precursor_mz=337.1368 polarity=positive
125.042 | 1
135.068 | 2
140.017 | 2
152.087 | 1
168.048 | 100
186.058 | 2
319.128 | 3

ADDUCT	[M+H]+
FORMULA	C17H21FN2O2S
FRAGMENTS	319.128 C17H20FN2OS+, 168.048 C8H10NOS+
NEUTRAL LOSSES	H2O (water) to 319.128
SMILES	CC(O)(CNCc1cnc(C2CCCO2)s1)c1ccc(F)cc1
INSTRUMENT	Orbitrap ID-X
COLLISION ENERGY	20% (normalized)
